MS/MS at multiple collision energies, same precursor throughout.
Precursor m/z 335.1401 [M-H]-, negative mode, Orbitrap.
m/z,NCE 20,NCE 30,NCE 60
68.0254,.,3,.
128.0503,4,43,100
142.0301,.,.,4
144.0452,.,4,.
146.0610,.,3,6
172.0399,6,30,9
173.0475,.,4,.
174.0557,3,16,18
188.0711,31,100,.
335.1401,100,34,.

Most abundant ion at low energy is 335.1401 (C20H19N2O3-); at high energy it is 128.0503 (C9H6N-).
Formula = C20H20N2O3
Smiles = COC(=O)c1cn(CC(=O)Nc2cccc(C)c2C)c2ccccc12
